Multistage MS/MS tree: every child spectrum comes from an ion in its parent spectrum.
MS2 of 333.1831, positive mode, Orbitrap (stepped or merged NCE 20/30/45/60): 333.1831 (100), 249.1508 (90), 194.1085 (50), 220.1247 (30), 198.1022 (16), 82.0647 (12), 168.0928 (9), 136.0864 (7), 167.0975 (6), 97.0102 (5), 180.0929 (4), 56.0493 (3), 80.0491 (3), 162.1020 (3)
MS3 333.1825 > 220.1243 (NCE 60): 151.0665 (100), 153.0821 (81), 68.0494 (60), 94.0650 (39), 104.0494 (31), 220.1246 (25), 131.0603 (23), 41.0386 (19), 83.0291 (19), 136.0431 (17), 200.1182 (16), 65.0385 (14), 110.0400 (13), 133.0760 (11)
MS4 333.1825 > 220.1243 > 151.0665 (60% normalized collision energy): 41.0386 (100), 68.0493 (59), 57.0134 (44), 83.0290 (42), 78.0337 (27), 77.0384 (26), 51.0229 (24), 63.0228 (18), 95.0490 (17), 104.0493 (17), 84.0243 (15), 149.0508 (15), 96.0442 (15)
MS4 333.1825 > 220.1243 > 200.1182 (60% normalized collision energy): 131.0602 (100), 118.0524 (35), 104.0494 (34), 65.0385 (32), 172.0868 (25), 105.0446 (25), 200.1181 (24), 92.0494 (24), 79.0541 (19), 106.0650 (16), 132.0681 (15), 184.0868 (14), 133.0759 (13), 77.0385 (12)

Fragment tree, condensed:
C16H22FN6O+ -(C4H7N3O)-> C12H15FN3+ -(C4H7N)-> C8H8FN2+
C16H22FN6O+ -(C4H7N3O)-> C12H15FN3+ -(FH)-> C12H14N3+
1. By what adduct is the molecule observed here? [M+H]+
2. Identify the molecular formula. C16H21FN6O
3. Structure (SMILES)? Cc1nnc(CN2CCN(c3nc(C4CC4)nc(C)c3F)CC2)o1
